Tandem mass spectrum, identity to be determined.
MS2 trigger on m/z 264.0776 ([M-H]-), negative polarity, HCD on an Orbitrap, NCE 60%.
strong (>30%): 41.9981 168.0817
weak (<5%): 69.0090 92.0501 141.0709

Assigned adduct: [M-H]-. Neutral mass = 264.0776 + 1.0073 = 265.0849 Da.
13 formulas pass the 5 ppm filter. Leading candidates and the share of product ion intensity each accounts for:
C15H11N3O2 -0.9 ppm, 100%
C7H15N5O4S +1.5 ppm, 100%
C7H13ClFN7O -2.0 ppm, 100%
C10H11F4N3O +4.0 ppm, 78%
Parsimony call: C15H11N3O2 (-0.9 ppm, RDBE 12) beats C7H15N5O4S, which covers the fragments equally but needs more heteroatom kinds.
Fragment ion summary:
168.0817 C12H10N-, loss of C3N2O2
41.9981 CNO-, loss of C14H10N2O; cyanate
Fragment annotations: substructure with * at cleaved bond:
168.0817 *Nc1ccc(-c2ccccc2)cc1
Solution: DHODH-IN-11 (C15H11N3O2), SMILES c1(-c2ccccc2)ccc(NC(=O)C(C#N)=NO)cc1.
Based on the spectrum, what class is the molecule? Benzene and substituted derivatives / Biphenyls and derivatives
